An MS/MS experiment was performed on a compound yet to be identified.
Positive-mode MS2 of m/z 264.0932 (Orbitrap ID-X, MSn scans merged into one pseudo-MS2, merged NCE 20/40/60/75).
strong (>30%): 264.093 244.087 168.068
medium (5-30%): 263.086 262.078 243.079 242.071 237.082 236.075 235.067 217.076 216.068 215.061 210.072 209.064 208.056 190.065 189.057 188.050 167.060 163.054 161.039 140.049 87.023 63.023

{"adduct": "[M+H]+", "fragments": "263.086 C16H10FN3+, 244.087 C16H10N3+, 243.079 C16H9N3+, 168.068 C11H8N2+, 167.060 C11H7N2+, 63.023 C5H3+", "neutral_losses": "FH (hydrogen fluoride) to 244.087", "formula": "C16H10FN3", "rdbe": "13", "class": "Indoles and derivatives / Pyridoindoles", "groups": "benzene ring; pyridine; indole; aryl fluoride", "smiles": "Fc1ccc(-c2ccc3c(c2)[nH]c2ccncc23)cn1"}
